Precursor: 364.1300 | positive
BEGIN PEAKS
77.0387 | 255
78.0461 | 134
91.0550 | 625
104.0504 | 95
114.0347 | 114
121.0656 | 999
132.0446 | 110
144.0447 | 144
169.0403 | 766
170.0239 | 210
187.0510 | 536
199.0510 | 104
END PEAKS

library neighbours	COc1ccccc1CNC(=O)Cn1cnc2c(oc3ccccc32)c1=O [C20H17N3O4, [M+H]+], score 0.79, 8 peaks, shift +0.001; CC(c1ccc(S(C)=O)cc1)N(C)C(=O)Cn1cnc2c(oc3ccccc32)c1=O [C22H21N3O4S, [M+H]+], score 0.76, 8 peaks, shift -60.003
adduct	[M+H]+
formula	C20H17N3O4
precursor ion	C20H18N3O4+
diagnostic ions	91.0550 = benzyl/tropylium, 77.0387 = phenyl
groups	amide; methoxy; benzene ring; furan; pyrimidine
smiles	COc1cccc(CNC(=O)Cn2cnc3c(oc4ccccc43)c2=O)c1
instrument	Bruker timsTOF Pro 2
collision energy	60 eV
ccs	191.3
